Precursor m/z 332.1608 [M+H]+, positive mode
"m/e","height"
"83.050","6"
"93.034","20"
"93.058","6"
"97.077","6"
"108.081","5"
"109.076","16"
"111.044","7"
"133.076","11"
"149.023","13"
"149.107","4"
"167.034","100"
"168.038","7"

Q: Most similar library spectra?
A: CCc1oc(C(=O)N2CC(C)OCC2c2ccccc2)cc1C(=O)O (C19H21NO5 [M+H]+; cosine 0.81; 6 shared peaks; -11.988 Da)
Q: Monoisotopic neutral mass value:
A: 331.1532
Q: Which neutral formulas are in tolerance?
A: C17H21N3O4 (+1.0 ppm), C12H22ClN7O2 (+3.5 ppm), C17H24ClF2NO (+6.3 ppm); 45 CHNOPSFCl formulas within 10 ppm
Q: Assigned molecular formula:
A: C17H21N3O4
Q: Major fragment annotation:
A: 167.034 C8H7O4+, 149.023 C8H5O3+, 133.076 C8H9N2+, 111.044 C6H7O2+, 109.076 C6H9N2+, 93.058 C6H7N+, 93.034 C6H5O+, 83.050 C5H7O+
Q: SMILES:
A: CCc1oc(C(=O)N2CCCC2c2cnn(C)c2C)cc1C(=O)O
Q: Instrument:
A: Bruker timsTOF Pro 2
Q: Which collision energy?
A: 60 eV
Q: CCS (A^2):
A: 187.9
